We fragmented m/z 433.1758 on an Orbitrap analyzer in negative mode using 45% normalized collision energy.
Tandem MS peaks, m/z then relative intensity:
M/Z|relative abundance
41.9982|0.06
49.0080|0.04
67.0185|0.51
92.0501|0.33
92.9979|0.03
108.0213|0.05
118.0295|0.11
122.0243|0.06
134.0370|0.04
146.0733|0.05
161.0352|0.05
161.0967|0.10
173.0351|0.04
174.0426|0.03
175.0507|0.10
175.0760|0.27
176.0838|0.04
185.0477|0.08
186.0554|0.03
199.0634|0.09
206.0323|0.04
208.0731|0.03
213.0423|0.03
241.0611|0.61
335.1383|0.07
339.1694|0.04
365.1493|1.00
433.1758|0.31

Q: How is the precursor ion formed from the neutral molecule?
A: [M-H]-
Q: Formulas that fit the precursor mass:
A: C20H32ClF5S (-0.6 ppm), C25H26N2O5 (-2.5 ppm), C21H22N8O3 (+3.7 ppm); 91 CHNOPSFCl formulas within 5 ppm
Q: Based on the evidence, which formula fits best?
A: C25H26N2O5
Q: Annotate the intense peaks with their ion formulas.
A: 365.1493 C21H21N2O4-, 241.0611 C13H9N2O3-, 175.0760 C11H11O2-, 92.0501 C6H6N-, 67.0185 C4H3O-
Q: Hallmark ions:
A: 41.9982 = cyanate
Q: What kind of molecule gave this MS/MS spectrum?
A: Benzene and substituted derivatives / Anilides
Q: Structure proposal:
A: COc1ccc(C2(CNC(=O)c3ccc(NC(=O)c4ccco4)cc3)CCOCC2)cc1
Q: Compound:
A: JW 55
